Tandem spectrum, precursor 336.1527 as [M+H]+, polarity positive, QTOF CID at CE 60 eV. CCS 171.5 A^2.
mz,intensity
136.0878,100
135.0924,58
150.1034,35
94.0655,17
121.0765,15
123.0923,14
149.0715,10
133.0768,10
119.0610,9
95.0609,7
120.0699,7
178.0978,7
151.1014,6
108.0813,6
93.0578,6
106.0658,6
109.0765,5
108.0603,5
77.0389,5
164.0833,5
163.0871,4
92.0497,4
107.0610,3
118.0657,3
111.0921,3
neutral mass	335.1445
fragments	178.0978 C9H12N3O+, 149.0715 C8H9N2O+, 121.0765 C7H9N2+, 109.0765 C6H9N2+, 108.0813 C7H10N+, 95.0609 C5H7N2+, 94.0655 C6H8N+, 93.0578 C6H7N+
diagnostic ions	77.0389 = phenyl
formula	C17H19F2N3O2
rdbe	9
smiles	CC(Oc1ccc(F)c(F)c1)C(=O)NC1CCCc2nn(C)cc21
